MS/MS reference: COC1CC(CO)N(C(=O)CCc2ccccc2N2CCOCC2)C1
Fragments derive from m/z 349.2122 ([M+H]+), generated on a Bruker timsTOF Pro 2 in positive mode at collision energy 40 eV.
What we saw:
BIG PEAKS	174.092 176.107 218.118
MID-SIZE PEAKS	114.092 132.081 132.102 144.081 146.097 148.112 190.086 190.123 200.108
SMALL PEAKS	82.066 118.066 161.084 170.097
